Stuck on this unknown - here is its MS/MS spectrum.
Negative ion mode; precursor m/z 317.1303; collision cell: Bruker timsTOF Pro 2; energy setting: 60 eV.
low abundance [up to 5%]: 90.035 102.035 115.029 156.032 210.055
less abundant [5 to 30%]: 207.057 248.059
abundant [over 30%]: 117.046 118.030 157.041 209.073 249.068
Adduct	[M-H]-
Precursor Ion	C20H17N2O2-
Fragments	249.068 C15H9N2O2-; 209.073 C13H9N2O-; 118.030 C7H4NO-
Formula	C20H18N2O2
Smiles	c1cc(NC(=O)CC2C=CCC2)ccc1-c1nc2ccccc2o1
